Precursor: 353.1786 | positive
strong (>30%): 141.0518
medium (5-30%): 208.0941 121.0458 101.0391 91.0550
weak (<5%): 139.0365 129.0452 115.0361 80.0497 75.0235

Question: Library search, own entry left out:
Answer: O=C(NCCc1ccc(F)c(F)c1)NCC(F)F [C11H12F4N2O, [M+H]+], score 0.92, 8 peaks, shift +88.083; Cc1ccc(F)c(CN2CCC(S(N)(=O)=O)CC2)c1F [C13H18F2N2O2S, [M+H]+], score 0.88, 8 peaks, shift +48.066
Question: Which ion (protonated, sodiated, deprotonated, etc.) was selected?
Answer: [M+H]+
Question: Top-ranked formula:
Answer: C17H22F2N4O2
Question: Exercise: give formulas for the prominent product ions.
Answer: 208.0941 C12H12F2N+, 141.0518 C8H7F2+, 115.0361 C6H5F2+, 101.0391 C8H5+
Question: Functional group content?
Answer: methoxy; tertiary amine; benzene ring; pyrrolidine; aryl fluoride
Question: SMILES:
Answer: CCn1c(C2CC(OC)CN2CCc2ccc(F)c(F)c2)n[nH]c1=O
Question: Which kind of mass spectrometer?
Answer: Bruker timsTOF Pro 2
Question: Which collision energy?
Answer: 60 eV
Question: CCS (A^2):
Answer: 178.8
